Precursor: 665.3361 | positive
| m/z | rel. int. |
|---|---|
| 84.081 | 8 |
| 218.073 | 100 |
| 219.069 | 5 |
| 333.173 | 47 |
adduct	[2M+H]+
formula	C17H21FN4O2
fragments	218.073 C11H9FN3O+, 84.081 C5H10N+
diagnostic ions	84.081 = tetrahydropyridinium (piperidine type)
smiles	COC1CCCN(C(=O)NCc2ccc(-n3ccnc3)c(F)c2)C1
instrument	Bruker timsTOF Pro 2
collision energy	60 eV
ccs	254.2
